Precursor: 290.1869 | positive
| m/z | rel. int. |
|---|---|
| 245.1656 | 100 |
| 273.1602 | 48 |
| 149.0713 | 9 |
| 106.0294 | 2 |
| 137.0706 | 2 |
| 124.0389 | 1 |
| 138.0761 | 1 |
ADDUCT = [M+H]+
NEUTRAL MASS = 289.1790
FORMULA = C16H23N3O2
SMILES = NC(=O)CN(CCC1CCCCC1)C(=O)c1ccccn1
INSTRUMENT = Bruker timsTOF Pro 2
COLLISION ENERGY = 20 eV
CCS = 174.0
